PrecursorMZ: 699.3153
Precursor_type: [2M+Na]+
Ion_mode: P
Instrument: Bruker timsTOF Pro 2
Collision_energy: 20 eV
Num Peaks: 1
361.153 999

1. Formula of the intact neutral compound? C17H23FN2O4
2. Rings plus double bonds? 7
